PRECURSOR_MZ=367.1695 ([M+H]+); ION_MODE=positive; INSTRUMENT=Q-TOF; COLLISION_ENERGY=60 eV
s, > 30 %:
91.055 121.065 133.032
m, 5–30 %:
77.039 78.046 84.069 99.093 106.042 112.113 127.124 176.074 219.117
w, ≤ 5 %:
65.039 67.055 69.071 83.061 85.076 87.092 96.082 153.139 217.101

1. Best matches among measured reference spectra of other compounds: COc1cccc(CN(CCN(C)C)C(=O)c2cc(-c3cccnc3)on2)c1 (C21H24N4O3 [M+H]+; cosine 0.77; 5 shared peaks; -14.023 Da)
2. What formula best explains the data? C18H26N2O4S
3. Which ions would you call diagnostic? 91.055 = benzyl/tropylium; 77.039 = phenyl
4. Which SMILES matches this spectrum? C1CN(C(=O)Cc2cccc(OC)c2)CCN1CC1CCS(=O)(=O)C1
